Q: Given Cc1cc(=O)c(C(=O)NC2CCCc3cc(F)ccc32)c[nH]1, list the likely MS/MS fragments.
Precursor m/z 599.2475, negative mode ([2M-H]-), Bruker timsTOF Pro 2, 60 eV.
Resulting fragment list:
[108.045  4, 151.051  20, 177.067  3, 299.120  100]
CCS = 249.7
